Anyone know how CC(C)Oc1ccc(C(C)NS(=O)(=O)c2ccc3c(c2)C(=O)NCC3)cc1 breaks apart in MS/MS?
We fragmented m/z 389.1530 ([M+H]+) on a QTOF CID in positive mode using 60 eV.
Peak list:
77.0389  32
91.0546  46
93.0702  27
103.0546  40
105.0703  4
117.0576  7
118.0656  82
121.0652  100
129.0574  5
146.0605  96
148.0743  5
209.0381  8
